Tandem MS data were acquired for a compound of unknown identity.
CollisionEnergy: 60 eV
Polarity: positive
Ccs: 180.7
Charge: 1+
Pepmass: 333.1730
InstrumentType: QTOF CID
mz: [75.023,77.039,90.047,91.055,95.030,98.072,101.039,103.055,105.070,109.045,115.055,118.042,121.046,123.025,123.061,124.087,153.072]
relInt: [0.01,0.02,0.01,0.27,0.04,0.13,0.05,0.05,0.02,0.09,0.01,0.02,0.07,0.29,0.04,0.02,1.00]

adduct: [M+H]+
formula: C17H21FN4O2
name: 1-[3-(3,5-dimethyl-1H-1,2,4-triazol-1-yl)azetidin-1-yl]-2-(2-fluorophenyl)-2-methoxypropan-1-one
smiles: COC(C)(C(=O)N1CC(n2nc(C)nc2C)C1)c1ccccc1F
